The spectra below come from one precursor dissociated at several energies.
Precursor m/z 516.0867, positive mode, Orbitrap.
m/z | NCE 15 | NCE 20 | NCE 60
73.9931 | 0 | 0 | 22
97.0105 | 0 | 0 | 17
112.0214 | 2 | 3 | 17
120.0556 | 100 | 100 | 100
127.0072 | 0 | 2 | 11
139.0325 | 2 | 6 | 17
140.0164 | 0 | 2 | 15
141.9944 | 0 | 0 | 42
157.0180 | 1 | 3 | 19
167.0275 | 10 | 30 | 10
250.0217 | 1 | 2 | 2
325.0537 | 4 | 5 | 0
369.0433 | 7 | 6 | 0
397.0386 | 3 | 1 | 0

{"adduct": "[M]+", "formula": "C19H18N9O5S2+", "name": "Cefozopran", "smiles": "CON=C(C(=O)NC1C(=O)N2C(C(=O)O)=C(C[n+]3ccn4ncccc43)CSC12)c1nsc(N)n1"}
